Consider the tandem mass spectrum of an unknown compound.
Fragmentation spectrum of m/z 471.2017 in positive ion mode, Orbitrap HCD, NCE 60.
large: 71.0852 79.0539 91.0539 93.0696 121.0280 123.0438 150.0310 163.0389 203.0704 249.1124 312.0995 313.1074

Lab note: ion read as [M+H]+, so M = 471.2017 - 1.0073 = 470.1944 Da.
How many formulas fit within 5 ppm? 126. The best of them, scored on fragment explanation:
C19H30N6O6S -0.7 ppm, 100%
C26H30O8 +0.8 ppm, 100%
C27H34O3S2 -1.1 ppm, 92%
Tie-break: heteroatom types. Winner C26H30O8 (+0.8 ppm, RDBE 12); runner-up C19H30N6O6S needs more element kinds.
With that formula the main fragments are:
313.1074 C18H17O5+, loss of C8H14O3
312.0995 C18H16O5+, loss of C8H15O3
203.0704 C12H11O3+, loss of C14H20O5
150.0310 C8H6O3+, loss of C18H25O5
71.0852 C5H11+, loss of C21H20O8
Everything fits Physodic acid, C26H30O8, SMILES CCCCCC(=O)Cc1cc(O)cc2c1C(=O)Oc1cc(O)c(C(=O)O)c(CCCCC)c1O2.
Which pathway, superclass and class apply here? Polyketides > Aromatic polyketides > Depsidones
Known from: Hypogymnia vittata, Hypogymnia tubulosa, Hypogymnia physodes and 1 more
